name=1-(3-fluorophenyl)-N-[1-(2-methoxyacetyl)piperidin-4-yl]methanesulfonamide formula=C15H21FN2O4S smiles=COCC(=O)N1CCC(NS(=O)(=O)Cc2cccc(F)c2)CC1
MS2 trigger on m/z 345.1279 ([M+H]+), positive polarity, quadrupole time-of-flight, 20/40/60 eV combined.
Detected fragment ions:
mz,intensity
83.030,7
96.082,4
102.056,3
109.046,100
128.108,4
156.103,12
281.167,10
345.128,50
